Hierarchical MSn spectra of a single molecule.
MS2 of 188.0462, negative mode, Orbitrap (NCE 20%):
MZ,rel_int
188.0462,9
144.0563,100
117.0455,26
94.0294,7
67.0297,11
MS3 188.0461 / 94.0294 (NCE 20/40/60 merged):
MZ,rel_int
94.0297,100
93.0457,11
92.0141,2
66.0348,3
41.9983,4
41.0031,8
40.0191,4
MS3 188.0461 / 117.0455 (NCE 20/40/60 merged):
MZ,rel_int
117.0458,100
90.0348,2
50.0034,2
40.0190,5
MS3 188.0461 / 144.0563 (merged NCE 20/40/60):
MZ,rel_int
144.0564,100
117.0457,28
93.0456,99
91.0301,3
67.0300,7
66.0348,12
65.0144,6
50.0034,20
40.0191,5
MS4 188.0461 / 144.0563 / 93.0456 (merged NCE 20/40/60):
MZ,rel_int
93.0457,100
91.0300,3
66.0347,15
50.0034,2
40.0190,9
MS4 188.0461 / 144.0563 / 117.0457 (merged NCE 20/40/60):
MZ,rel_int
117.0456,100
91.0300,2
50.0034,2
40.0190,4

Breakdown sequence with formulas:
C9H6N3O2-, minus C4H2N2O gives C5H4NO-
C9H6N3O2-, minus CO2 gives C8H6N3-, minus C3HN gives C5H5N2-
C9H6N3O2-, minus CO2 gives C8H6N3-, minus CHN gives C7H5N2-
Q: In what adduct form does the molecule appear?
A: [M-H]-
Q: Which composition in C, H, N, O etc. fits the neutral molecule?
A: C9H7N3O2
Q: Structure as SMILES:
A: O=C(O)c1ccnc(-n2cccn2)c1
Q: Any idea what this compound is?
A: 2-(1H-Pyrazol-1-yl)isonicotinic acid
